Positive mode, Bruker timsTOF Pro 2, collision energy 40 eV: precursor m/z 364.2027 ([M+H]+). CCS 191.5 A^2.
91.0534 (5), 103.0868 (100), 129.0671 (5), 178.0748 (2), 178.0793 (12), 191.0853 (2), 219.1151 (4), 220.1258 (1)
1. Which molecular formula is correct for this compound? C22H25N3O2
2. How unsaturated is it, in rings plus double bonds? 12
3. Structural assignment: CCNC(=O)CNC(=O)NCC1CC2c3ccccc3C1c1ccccc12
